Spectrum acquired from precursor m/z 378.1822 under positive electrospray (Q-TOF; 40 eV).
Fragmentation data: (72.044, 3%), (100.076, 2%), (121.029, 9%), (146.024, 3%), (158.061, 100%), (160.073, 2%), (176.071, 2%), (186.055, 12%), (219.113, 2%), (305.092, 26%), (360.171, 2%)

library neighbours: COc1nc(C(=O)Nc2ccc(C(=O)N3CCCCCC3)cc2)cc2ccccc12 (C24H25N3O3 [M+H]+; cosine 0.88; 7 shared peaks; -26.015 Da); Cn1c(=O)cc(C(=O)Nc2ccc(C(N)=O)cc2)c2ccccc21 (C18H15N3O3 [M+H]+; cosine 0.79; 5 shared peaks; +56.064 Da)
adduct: [M+H]+
neutral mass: 377.1739
candidate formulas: C12H30ClFN5O3P (-2.5 ppm), C22H23N3O3 (+2.6 ppm), C12H21F6N7 (-3.6 ppm), C14H27N5O5S (+4.3 ppm), C20H22F3N3O (+9.1 ppm); 70 CHNOPSFCl formulas within 10 ppm
formula: C22H23N3O3
smiles: CCN(CC)C(=O)c1ccc(NC(=O)c2ccc3cc(OC)ccc3n2)cc1
name: N-[4-(diethylcarbamoyl)phenyl]-6-methoxyquinoline-2-carboxamide
